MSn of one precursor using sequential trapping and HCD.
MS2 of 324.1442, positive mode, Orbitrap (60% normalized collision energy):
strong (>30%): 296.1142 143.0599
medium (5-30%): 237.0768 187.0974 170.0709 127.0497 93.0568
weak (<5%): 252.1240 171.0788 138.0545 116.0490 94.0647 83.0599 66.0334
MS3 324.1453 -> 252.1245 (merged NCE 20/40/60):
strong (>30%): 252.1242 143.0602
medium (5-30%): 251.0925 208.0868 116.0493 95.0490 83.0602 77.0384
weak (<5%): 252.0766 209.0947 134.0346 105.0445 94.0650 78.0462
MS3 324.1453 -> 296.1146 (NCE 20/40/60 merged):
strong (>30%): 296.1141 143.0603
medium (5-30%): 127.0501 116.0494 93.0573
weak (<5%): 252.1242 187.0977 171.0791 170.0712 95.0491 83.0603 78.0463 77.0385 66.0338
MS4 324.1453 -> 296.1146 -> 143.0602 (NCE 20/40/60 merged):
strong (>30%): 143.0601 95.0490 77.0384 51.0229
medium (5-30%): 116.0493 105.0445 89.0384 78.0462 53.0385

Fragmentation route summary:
C17H18N5O2+ -(C3H4O2)-> C14H14N5+
C17H18N5O2+ -(C2H4)-> C15H14N5O2+
- Precursor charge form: [M+H]+
- Empirical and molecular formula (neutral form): C17H17N5O2
- Structure, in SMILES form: CCOC(=O)c1cnn(-c2cc(Nc3ccccc3)ncn2)c1C
